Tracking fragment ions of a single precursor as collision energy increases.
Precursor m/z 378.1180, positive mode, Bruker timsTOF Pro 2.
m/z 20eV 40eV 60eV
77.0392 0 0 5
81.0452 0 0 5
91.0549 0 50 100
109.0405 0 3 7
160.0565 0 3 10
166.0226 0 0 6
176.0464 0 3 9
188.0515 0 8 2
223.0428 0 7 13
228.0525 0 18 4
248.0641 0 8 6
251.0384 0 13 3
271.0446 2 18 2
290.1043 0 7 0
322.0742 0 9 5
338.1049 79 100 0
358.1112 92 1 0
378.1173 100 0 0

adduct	[M+H]+
fragments	358.1112 C17H14F2N5O2+, 338.1049 C17H13FN5O2+, 271.0446 C10H6F3N4O2+, 251.0384 C10H5F2N4O2+, 223.0428 C9H5F2N4O+
formula	C17H14F3N5O2
smiles	COc1ccc(-n2ncc(C(=O)Nc3cccc(C)c3)c2C(F)(F)F)nn1
name	1-(6-methoxypyridazin-3-yl)-N-(3-methylphenyl)-5-(trifluoromethyl)-1H-pyrazole-4-carboxamide
